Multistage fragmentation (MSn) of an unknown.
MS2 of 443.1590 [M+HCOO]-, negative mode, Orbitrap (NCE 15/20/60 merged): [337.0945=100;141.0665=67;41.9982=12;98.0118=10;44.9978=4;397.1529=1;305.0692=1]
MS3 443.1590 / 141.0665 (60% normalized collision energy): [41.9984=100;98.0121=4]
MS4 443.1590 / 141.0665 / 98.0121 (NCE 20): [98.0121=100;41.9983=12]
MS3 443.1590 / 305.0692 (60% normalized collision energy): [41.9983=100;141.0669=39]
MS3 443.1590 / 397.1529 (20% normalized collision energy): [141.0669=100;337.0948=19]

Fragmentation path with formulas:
C20H28ClN2O7-, minus C14H19ClO5 gives C6H9N2O2-, minus C3H7 gives C3H2N2O2-
C20H28ClN2O7-, minus C5H14O4 gives C15H14ClN2O3-
C20H28ClN2O7-, minus CH2O2 gives C19H26ClN2O5-
Formula	C19H27ClN2O5
Class	Peptidomimetics / Hybrid peptides
Smiles	COC(=O)CC(NC(=O)C(NC(=O)OC(C)C)C(C)C)c1ccc(Cl)cc1
Name	(S,S)-Valifenalate
